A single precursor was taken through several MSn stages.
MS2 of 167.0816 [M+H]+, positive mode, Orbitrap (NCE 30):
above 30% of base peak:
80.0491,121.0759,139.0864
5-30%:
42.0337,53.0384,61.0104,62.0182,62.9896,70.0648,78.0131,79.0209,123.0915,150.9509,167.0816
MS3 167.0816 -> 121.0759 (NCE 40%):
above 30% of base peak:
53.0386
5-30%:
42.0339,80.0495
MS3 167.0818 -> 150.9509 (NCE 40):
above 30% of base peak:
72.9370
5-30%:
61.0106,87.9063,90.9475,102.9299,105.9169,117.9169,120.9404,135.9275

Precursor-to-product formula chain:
C8H11N2O2+ -(CH2O2)-> C7H9N2+
- Chemical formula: C8H10N2O2
- Ontology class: Organoheterocyclic compounds > Diazines
- Compound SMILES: Cc1nc(C)c(C(=O)O)nc1C
